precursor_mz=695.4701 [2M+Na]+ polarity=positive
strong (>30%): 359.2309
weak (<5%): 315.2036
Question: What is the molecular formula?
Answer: C19H32N2O3
Question: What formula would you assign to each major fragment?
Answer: 359.2309 C19H32N2NaO3+
Question: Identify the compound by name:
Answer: N-(1-{2-azaspiro[5.6]dodecan-2-yl}-3-hydroxy-1-oxobutan-2-yl)cyclopropanecarboxamide
Question: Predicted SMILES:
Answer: C1CCN(C(=O)C(NC(=O)C2CC2)C(C)O)CC12CCCCCC2
Question: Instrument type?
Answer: Bruker timsTOF Pro 2
Question: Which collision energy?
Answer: 20/40/60 eV combined
Question: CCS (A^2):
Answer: 262.4
